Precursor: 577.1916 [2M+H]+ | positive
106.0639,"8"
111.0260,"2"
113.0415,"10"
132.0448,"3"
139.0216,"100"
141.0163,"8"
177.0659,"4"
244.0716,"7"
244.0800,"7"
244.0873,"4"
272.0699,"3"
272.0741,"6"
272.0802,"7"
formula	C15H16N2O2S
precursor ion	C30H33N4O4S2+
fragments	139.0216 C7H7OS+; 113.0415 C6H9S+; 106.0639 C7H8N+
smiles	Cc1cc(C(=O)Nc2ccc(CC(N)=O)cc2)c(C)s1
instrument	Bruker timsTOF Pro 2
collision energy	60 eV
ccs	240.5
